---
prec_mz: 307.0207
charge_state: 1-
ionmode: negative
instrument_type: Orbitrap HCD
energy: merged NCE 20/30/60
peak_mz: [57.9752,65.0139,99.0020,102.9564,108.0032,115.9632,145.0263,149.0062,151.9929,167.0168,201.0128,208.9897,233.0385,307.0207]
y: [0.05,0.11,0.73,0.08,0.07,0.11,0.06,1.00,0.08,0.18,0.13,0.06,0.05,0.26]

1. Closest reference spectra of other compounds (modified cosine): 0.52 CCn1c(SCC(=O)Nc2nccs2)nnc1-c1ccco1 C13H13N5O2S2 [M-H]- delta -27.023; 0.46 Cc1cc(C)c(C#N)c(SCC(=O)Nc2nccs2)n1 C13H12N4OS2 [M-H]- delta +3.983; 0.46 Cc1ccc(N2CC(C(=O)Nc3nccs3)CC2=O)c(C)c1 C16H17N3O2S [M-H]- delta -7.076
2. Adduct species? [M-H]-
3. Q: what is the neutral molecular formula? C13H12N2O3S2
4. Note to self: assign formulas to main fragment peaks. 167.0168 C8H7O2S-, 151.9929 C7H4O2S-, 149.0062 C8H5OS-, 108.0032 C6H4S-, 99.0020 C3H3N2S-, 57.9752 CNS-
5. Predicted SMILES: COC(=O)c1ccccc1SCC(=O)Nc1nccs1
